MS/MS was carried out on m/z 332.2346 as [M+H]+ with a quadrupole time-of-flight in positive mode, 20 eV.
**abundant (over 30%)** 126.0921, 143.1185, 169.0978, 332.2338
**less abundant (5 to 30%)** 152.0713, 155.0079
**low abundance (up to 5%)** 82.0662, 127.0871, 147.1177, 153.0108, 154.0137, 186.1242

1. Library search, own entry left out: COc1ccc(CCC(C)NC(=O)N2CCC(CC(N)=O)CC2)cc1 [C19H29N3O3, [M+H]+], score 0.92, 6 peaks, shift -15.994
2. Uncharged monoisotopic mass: 331.2260
3. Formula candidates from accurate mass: C19H29N3O2 (+4.1 ppm), C14H27F2N7 (-6.9 ppm), C12H26FN9O (+8.7 ppm); 13 CHNOPSFCl formulas within 10 ppm
4. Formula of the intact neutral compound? C19H29N3O2
5. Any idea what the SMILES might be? Cc1ccc(C(C)(C)CNC(=O)N2CCC(CC(N)=O)CC2)cc1
6. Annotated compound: 4-(carbamoylmethyl)-N-[2-methyl-2-(4-methylphenyl)propyl]piperidine-1-carboxamide
